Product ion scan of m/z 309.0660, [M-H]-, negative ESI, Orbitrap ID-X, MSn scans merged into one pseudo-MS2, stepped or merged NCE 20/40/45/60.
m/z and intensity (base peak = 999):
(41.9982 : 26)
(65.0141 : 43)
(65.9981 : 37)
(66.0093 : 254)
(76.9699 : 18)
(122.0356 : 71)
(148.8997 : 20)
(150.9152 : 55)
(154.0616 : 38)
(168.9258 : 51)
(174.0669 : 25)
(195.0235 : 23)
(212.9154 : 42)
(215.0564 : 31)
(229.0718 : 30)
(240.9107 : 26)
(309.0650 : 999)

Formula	C12H14N4O4S
Fragments	154.0616 C6H8N3O2-, 122.0356 C5H4N3O-
Class	Benzenesulfonamides
Smiles	COc1cc(NS(=O)(=O)c2ccc(N)cc2)nc(OC)n1
Name	sulfadimethoxine
